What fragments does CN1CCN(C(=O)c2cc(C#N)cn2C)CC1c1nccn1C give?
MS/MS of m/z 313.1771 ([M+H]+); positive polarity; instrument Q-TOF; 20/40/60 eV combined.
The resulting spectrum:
<peaks>
78.034|9 [C5H4N+]
83.060|100 [C4H7N2+]
97.076|51 [C5H9N2+]
98.084|46 [C5H10N2+]
105.045|13 [C6H5N2+]
133.040|70 [C7H5N2O+]
201.113|3 [C11H13N4+]
231.125|78 [C12H15N4O+]
313.178|33 [C16H21N6O+]
</peaks>
Ion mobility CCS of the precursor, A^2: 175.8
